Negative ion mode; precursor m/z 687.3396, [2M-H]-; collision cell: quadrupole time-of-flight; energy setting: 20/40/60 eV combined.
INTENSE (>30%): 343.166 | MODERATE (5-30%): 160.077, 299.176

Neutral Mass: 344.1736
Formula: C19H24N2O4
Fragments: 343.166 C19H23N2O4-, 299.176 C18H23N2O2-, 160.077 C10H10NO-
Smiles: O=C(O)CCC1CCCCN1C(=O)c1ccc(N2CCCC2=O)cc1
